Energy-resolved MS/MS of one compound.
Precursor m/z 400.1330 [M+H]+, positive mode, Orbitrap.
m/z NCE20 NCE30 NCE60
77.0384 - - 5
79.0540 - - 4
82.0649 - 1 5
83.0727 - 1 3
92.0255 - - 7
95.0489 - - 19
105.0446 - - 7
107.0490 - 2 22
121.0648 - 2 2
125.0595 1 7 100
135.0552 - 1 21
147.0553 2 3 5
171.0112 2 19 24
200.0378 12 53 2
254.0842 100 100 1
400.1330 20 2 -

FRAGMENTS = 254.0842 C12H16NO3S+, 200.0378 C8H10NO3S+, 171.0112 C7H7O3S+, 107.0490 C7H7O+, 95.0489 C6H7O+
FORMULA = C20H21N3O4S
SMILES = O(C)c1cccc(S(=O)(=O)N2CCCC(n3cnc4ccccc4c3=O)C2)c1
